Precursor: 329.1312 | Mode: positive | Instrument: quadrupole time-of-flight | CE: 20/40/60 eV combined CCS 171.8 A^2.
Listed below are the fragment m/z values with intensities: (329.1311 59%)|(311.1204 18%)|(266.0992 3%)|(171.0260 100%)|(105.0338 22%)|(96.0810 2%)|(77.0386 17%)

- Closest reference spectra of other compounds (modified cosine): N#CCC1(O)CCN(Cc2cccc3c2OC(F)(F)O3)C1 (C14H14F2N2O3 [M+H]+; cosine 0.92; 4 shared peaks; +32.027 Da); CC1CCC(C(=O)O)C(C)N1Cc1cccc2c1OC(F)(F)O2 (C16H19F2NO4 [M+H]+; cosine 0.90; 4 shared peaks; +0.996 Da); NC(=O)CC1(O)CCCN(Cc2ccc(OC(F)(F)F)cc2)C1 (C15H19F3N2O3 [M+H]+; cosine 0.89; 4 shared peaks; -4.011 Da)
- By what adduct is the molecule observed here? [M+H]+
- Formula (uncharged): C15H18F2N2O4
- Degree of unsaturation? 7
- Structure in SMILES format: NC(=O)CC1(O)CCCN(Cc2ccc3c(c2)OC(F)(F)O3)C1
